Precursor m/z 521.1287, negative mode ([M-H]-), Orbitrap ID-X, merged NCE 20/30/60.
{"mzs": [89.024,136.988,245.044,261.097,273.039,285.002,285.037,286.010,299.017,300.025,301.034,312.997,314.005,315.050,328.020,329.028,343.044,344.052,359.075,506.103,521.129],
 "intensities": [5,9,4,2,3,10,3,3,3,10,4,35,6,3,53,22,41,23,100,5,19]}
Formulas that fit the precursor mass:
C13H27F4N4O11P (+1.9 ppm), C24H26O13 (-2.6 ppm), C23H33Cl2O7P (+3.6 ppm), C14H28F5N4O7PS (+4.5 ppm); 292 CHNOPSFCl formulas within 5 ppm
Molecular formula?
C24H26O13
Anyone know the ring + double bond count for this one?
12
Can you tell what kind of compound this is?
Isoflavonoid O-glycosides
Key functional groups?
phenol; alcohol; methoxy; glycoside; benzene ring
Annotation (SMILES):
COc1cc(OC)c(-c2coc3cc(OC4OC(CO)C(O)C(O)C4O)c(OC)c(O)c3c2=O)cc1O
